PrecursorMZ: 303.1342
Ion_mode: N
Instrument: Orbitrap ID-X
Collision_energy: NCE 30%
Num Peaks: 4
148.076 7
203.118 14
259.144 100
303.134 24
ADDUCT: [M-H]-
FORMULA: C16H20N2O4
SMILES: CCC(=O)Nc1cccc(C(=O)N2CCCC(C(=O)O)C2)c1
NAME: 1-[3-(propionylamino)benzoyl]piperidine-3-carboxylic acid
